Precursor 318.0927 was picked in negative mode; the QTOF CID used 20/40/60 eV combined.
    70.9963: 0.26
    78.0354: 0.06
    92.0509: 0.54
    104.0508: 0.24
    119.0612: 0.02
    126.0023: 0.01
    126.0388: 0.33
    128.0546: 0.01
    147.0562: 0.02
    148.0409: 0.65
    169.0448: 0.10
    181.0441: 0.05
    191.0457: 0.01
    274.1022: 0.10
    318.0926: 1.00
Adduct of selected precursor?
[M-H]-
Exact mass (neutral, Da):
319.0991
Which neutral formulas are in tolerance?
C15H17N3O3S (+2.9 ppm), C13H19F2N3S2 (+3.5 ppm), C11H23ClFNO4S (-6.5 ppm), C7H16ClF2N7O3 (+8.9 ppm); 61 CHNOPSFCl formulas within 10 ppm
Chemical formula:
C15H17N3O3S
Q: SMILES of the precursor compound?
CCc1nc(C)c(C(=O)NC(Cc2ccncc2)C(=O)O)s1
